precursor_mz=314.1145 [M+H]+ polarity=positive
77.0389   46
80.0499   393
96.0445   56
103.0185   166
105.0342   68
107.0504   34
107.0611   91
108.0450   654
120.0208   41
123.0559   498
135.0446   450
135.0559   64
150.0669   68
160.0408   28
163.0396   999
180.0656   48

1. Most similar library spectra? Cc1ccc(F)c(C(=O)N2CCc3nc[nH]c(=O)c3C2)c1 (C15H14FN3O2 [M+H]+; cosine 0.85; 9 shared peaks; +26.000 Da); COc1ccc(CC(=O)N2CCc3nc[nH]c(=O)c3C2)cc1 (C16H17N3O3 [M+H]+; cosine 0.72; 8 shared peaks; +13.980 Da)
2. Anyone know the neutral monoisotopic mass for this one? 313.1063
3. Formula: C16H15N3O4
4. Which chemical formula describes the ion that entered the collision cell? C16H16N3O4+
5. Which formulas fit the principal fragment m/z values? 163.0396 C9H7O3+, 135.0446 C8H7O2+, 123.0559 C6H7N2O+, 108.0450 C6H6NO+, 103.0185 C7H3O+
6. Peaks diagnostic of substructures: 105.0342 = benzoyl, 77.0389 = phenyl
7. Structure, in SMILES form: COC(=O)c1ccc(C(=O)N2CCc3nc[nH]c(=O)c3C2)cc1
8. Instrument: Bruker timsTOF Pro 2
9. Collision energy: 40 eV
10. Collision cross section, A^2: 181.0
